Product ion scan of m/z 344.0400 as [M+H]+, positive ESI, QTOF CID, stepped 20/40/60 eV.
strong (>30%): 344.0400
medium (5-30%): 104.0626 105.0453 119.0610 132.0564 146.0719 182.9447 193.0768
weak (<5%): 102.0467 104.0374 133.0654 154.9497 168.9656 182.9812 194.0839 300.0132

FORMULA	C16H14BrN3O
FRAGMENTS	182.9447 C7H4BrO+; 146.0719 C8H8N3+; 133.0654 C9H9O+; 132.0564 C7H6N3+; 119.0610 C7H7N2+; 105.0453 C6H5N2+; 104.0626 C8H8+; 104.0374 C6H4N2+
RDBE	11
SMILES	N#Cc1ccc(N2CCOC(c3cccc(Br)c3)C2)cn1
NAME	5-[2-(3-bromophenyl)morpholin-4-yl]pyridine-2-carbonitrile
